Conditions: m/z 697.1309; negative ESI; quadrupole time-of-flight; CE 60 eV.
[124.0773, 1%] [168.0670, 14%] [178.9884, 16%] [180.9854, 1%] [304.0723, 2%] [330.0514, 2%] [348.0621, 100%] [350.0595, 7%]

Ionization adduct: [2M-H]-. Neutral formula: C15H15ClF3NO3. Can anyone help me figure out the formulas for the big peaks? 348.0621 C15H14ClF3NO3-; 168.0670 C8H10NO3-. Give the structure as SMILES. c1(C(F)(F)F)cc(Cl)cc(C(=O)NC2CCC(C(=O)O)CC2)c1. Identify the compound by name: 4-[3-chloro-5-(trifluoromethyl)benzamido]cyclohexane-1-carboxylic acid.
